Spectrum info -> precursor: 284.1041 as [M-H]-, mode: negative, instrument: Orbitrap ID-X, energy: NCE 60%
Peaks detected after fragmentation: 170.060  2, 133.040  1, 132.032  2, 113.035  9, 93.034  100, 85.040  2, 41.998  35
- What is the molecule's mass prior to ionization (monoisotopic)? 285.1113
- Candidate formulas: C15H15N3O3 (+0.1 ppm), C8H21ClN5O2P (-2.7 ppm), C9H16N7O2P (+3.7 ppm); 14 CHNOPSFCl formulas within 5 ppm
- Which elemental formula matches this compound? C15H15N3O3
- Name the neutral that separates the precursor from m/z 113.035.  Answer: C11H9NO
- Structurally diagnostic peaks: 41.998 = cyanate
- What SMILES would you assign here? N(CC(=O)NC)C(=O)c1ccnc(Oc2ccccc2)c1
